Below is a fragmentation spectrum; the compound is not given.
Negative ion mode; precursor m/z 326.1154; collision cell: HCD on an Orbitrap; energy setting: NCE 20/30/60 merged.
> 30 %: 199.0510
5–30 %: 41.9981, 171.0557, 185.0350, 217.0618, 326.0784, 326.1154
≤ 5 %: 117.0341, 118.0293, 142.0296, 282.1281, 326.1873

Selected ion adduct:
[M-H]-
What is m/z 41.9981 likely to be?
CNO-
Going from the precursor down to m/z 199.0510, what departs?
C6H9NO2
Best-fit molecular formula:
C17H17N3O4
What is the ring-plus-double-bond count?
11
Which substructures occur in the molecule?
amide, benzene ring, furan, pyrimidine
What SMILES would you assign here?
C1CC(NC(=O)Cn2cnc3c(oc4ccccc43)c2=O)CCO1
